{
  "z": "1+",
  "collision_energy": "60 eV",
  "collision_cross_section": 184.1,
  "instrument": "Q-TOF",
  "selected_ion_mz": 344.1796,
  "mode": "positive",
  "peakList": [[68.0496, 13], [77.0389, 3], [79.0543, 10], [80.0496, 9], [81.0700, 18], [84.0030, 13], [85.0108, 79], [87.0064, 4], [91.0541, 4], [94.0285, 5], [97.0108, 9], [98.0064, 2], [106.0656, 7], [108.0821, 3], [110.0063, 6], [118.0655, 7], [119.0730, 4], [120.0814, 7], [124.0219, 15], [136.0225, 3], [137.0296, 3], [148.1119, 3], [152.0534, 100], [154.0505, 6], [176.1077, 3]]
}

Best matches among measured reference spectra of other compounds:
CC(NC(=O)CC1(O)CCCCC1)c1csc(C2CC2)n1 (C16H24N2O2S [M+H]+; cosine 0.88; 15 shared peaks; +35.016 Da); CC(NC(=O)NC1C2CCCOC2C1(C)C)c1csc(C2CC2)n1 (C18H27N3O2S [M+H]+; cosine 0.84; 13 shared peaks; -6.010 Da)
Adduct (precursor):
[M+H]+
Mass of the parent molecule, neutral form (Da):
343.1718
Molecular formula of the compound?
C19H25N3OS
Which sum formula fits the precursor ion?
C19H26N3OS+
Tentative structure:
CC(NC(=O)C1CCC(n2cccc2)CC1)c1csc(C2CC2)n1
